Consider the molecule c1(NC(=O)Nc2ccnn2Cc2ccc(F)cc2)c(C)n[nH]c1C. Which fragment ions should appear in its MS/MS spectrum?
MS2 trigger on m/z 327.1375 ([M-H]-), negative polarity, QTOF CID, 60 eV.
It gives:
81.034(1000)
94.042(117) [C4H4N3-]
95.030(47) [C6H4F-]
136.052(116) [C6H6N3O-]
149.049(31)
149.053(33)
188.061(27) [C10H7FN3-]
Ion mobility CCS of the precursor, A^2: 179.1
